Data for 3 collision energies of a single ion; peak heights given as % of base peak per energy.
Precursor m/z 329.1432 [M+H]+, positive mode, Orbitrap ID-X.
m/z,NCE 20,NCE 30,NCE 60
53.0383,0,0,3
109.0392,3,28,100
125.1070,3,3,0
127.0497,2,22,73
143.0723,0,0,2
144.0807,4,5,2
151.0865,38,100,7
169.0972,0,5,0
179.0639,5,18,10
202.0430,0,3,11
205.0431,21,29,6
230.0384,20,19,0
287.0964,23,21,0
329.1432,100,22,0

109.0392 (C5H5N2O+) becomes the base peak at high energy, while 329.1432 (C17H21N4OS+) holds that role at low energy.
{"fragments": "287.0964 C14H15N4OS+; 205.0431 C10H9N2OS+; 179.0639 C9H11N2S+; 151.0865 C8H11N2O+; 109.0392 C5H5N2O+", "formula": "C17H20N4OS", "smiles": "Cc1cc(C(=O)Nc2nc3c(C)ccc(C)c3s2)n(C(C)C)n1"}
